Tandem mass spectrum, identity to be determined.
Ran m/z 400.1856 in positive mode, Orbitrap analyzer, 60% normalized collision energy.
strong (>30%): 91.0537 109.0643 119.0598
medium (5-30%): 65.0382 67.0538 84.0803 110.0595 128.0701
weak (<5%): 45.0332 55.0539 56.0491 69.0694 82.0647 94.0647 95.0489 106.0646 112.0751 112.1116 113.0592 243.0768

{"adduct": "[M+H]+", "formula": "C21H25N3O5", "groups": "ester, amide, methoxy, benzene ring, piperidine", "smiles": "CCOC(=O)C1CCN(C(=O)c2nn(-c3ccc(C)cc3)c(=O)cc2OC)CC1"}
